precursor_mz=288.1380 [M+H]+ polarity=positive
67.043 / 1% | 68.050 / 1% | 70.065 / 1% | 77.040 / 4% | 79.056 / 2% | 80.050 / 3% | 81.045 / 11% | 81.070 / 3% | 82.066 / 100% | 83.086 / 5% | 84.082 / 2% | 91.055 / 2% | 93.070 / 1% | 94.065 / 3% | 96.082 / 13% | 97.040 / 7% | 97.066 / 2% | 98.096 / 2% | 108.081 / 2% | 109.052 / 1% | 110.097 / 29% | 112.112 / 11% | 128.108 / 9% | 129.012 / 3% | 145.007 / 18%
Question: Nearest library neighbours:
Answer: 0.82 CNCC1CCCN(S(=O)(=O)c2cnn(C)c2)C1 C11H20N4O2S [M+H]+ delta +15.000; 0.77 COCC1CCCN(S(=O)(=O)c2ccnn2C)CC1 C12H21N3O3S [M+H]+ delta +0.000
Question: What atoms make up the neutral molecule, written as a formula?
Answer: C12H21N3O3S
Question: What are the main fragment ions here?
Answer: 145.007 C4H5N2O2S+; 110.097 C7H12N+; 82.066 C5H8N+
Question: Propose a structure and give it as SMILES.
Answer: COCC1CCCN(S(=O)(=O)c2cnn(C)c2)CC1
Question: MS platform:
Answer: Bruker timsTOF Pro 2
Question: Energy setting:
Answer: 60 eV
Question: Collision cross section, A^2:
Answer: 159.4
